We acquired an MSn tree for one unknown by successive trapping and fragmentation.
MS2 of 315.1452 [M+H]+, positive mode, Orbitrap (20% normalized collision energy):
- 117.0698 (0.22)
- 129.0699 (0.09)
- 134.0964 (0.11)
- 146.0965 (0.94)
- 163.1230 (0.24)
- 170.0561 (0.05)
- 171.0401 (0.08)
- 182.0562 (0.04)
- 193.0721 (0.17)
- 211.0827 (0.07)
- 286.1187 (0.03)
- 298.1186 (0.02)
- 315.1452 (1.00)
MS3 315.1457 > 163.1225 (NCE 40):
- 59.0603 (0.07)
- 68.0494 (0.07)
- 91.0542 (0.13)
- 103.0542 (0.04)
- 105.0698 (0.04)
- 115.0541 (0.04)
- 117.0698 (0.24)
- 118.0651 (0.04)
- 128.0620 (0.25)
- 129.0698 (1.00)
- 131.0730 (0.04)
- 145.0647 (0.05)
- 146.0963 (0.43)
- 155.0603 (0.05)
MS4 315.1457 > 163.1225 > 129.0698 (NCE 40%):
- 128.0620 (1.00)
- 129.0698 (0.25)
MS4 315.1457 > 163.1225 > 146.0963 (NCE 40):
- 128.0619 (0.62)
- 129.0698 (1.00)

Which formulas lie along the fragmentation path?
C16H19N4O3+ -(C6H4N2O3)-> C10H15N2+ -(H6N2)-> C10H9+
C16H19N4O3+ -(C6H4N2O3)-> C10H15N2+ -(H3N)-> C10H12N+
Which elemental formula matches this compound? C16H18N4O3
Structure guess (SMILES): Cn1c(=O)[nH]cc(C(=O)N2CC(N)C(c3ccccc3)C2)c1=O
